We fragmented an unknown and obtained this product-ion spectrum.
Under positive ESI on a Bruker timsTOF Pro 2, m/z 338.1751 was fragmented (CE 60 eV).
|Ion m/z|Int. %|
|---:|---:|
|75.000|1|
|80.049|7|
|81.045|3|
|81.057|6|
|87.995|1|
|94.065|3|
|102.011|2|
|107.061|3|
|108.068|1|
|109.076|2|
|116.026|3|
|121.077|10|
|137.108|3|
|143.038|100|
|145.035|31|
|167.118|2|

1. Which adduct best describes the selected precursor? [M+H]+
2. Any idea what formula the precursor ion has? C16H25ClN5O+
3. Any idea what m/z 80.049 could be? C5H6N+
4. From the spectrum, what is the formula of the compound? C16H24ClN5O
5. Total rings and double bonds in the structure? 7
6. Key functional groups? secondary amine; pyrazole; aryl chloride
7. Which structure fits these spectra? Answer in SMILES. Cc1c(Cl)c(CNCC2CCOC2c2ccnn2CC)nn1C
